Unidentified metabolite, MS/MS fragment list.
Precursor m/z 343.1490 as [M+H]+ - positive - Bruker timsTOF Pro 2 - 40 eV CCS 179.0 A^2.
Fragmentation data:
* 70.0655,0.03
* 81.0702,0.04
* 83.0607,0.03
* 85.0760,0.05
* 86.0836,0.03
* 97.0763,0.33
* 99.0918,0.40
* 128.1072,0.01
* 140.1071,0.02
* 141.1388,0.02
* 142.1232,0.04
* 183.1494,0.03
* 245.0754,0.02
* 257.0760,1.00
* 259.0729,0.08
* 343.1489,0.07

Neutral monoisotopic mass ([M+H]+): 343.1490 - 1.0073 = 342.1417 Da
Taking C16H23FN2O3S from the 62 candidates at 10 ppm (+1.1 ppm error, RDBE 6).
Sub-formulas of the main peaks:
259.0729 C14H12FN2S+, loss of C2H12O3
257.0760 C11H14FN2O2S+, loss of C5H10O
142.1232 C8H16NO+, loss of C8H8FNO2S
99.0918 C5H11N2+, loss of C11H13FO3S
97.0763 C5H9N2+, loss of C11H15FO3S
86.0836 C4H10N2+, loss of C12H14FO3S
85.0760 C4H9N2+, loss of C12H15FO3S
81.0702 C6H9+, loss of C10H15FN2O3S
Portions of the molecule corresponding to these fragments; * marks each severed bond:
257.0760 *CN1CCN(S(=O)(=O)c2ccc(F)cc2)CC1
99.0918 *CN1CCN(*)CC1
97.0763 *CN1CCN(*)CC1
86.0836 *N1CCN(*)CC1
Everything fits 1-(4-fluorobenzenesulfonyl)-4-[2-(oxolan-2-yl)ethyl]piperazine, C16H23FN2O3S, SMILES O=S(=O)(c1ccc(F)cc1)N1CCN(CCC2CCCO2)CC1.
